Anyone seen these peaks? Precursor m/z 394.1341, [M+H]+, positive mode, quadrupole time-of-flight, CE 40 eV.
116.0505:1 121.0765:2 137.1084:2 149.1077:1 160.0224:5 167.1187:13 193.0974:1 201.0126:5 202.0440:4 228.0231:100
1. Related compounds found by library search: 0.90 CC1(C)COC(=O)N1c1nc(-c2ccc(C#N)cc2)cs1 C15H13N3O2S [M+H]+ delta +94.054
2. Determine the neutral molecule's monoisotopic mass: 393.1259
3. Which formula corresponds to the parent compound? C20H19N5O2S
4. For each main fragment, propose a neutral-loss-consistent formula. 228.0231 C11H6N3OS+, 167.1187 C9H15N2O+, 160.0224 C9H6NS+
5. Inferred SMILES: CCn1nccc1C1OCCC1C(=O)Nc1nc(-c2ccc(C#N)cc2)cs1
